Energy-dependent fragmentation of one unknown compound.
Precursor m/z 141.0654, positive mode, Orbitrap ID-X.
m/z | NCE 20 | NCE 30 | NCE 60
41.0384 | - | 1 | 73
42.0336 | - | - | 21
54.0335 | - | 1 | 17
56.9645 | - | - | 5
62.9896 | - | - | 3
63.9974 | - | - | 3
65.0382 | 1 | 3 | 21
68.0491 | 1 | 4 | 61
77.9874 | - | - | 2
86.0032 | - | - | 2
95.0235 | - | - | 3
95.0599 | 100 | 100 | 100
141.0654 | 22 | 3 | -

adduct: [M+H]+
formula: C6H8N2O2
smiles: Cc1cnn(CC(=O)O)c1
name: 2-(4-methyl-1H-pyrazol-1-yl)acetic acid
